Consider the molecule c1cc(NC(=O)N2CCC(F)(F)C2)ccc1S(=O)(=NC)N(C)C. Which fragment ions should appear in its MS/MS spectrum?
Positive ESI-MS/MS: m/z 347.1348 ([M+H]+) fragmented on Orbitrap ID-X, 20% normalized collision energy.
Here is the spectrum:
#1 mz=134.0416 int=0.046 [C5H6F2NO+]
#2 mz=147.0552 int=0.059 [C8H7N2O+]
#3 mz=172.0758 int=0.065
#4 mz=195.0222 int=0.180 [C8H7N2O2S+]
#5 mz=240.0801 int=0.692 [C10H14N3O2S+]
#6 mz=254.1099 int=0.832
#7 mz=302.0769 int=0.555 [C12H14F2N3O2S+]
#8 mz=347.1342 int=1.000 [C14H21F2N4O2S+]
